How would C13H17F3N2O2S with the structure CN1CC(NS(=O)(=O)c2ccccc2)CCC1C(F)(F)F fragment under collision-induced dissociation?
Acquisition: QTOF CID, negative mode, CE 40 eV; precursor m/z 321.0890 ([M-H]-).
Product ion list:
[92.0508, 6];[118.0667, 7];[141.0020, 38];[156.0128, 54];[182.0291, 100];[251.0862, 90];[301.0835, 6];[321.0892, 5]
CCS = 167.2
